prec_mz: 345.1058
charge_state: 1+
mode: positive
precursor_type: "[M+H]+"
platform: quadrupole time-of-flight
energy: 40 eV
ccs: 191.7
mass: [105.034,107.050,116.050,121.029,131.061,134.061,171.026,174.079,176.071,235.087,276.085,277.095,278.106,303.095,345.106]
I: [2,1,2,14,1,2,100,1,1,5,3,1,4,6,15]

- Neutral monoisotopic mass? 344.0972
- Fragment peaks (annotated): 303.095 C16H13F2N2O2+, 235.087 C15H11N2O+, 171.026 C8H5F2O2+, 121.029 C7H5O2+
- Note: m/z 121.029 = C7H5O2+
- Product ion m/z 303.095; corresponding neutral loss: C2H2O
- What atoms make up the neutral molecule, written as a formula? C18H14F2N2O3
- How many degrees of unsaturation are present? 12
- What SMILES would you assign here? Cc1ncc(-c2ccc(NC(=O)c3ccc(OC(F)F)cc3)cc2)o1
